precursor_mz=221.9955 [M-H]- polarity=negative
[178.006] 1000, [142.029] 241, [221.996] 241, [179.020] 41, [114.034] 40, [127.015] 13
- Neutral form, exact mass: 223.0036
- Formula: C10H6ClNO3
- Ion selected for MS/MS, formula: C10H5ClNO3-
- Can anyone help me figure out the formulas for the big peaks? 178.006 C9H5ClNO-; 142.029 C9H4NO-; 114.034 C8H4N-
- Which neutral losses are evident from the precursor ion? CO2 (carbon dioxide) to 178.006
- RDBE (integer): 8
- Which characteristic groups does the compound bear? carboxylic acid; benzene ring; pyridine; aryl chloride
- Structure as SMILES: O=C(O)c1cc(=O)c2ccc(Cl)cc2[nH]1
- Exam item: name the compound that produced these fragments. 7-Chlorokynurenic acid
- Instrument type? Orbitrap ID-X
- Collision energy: NCE 15/20/60 merged
